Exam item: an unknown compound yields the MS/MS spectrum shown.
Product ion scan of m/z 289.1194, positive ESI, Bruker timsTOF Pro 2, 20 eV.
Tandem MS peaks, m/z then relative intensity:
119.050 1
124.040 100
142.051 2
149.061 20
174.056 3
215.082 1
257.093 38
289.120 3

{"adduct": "[M+H]+", "formula": "C15H16N2O4", "smiles": "COC(=O)c1ccccc1CNC(=O)c1nc(C)oc1C"}
